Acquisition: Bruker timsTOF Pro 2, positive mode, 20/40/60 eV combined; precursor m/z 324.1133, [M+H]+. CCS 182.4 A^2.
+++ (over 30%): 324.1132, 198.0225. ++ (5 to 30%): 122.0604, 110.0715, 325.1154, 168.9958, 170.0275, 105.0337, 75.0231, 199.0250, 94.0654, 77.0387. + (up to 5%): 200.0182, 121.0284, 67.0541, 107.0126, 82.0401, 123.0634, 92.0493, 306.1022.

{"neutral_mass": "323.1052", "formula": "C13H17N5O3S", "smiles": "n1(CC)cnnc1CNC(=O)c1cccc(S(=O)(=O)NC)c1", "name": "N-[(4-ethyl-4H-1,2,4-triazol-3-yl)methyl]-3-(methylsulfamoyl)benzamide"}
